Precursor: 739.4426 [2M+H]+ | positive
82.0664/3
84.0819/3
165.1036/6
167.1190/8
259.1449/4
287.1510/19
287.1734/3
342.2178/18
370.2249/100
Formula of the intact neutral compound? C20H27N5O2. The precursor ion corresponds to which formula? C40H55N10O4+. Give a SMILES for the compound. Cc1c(C(=O)N2CCC(Oc3ccccc3)CC2)nnn1C1CCNCC1. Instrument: Bruker timsTOF Pro 2. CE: 40 eV. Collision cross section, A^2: 290.0.
